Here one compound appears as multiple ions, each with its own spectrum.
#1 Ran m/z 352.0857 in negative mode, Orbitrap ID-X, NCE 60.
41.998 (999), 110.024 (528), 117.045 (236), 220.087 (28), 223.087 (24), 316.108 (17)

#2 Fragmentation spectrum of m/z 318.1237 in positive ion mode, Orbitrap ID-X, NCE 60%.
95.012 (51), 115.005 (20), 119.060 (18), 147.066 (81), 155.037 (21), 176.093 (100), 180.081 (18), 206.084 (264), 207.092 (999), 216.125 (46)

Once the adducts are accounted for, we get 317.1163 from 352.0857 as [M+Cl]-, 317.1164 from 318.1237 as [M+H]+.
- Which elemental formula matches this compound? C19H15N3O2
- For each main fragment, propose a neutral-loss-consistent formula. from the [M+Cl]- precursor, 41.998 CNO-
- Tentative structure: c1ccccc1C(NC(=O)c1ccco1)c1nc2ccccc2[nH]1
